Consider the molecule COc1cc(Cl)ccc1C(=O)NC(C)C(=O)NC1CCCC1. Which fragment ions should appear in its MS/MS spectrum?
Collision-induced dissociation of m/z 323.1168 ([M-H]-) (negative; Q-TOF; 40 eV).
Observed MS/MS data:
- 112.077 | 12 C6H10NO-
- 144.047 | 3
- 144.058 | 5
- 153.102 | 25 C8H13N2O-
- 161.045 | 4
- 161.051 | 5
- 166.072 | 25 C8H10N2O2-
- 181.099 | 100 C9H13N2O2-
Ion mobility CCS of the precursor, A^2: 178.8
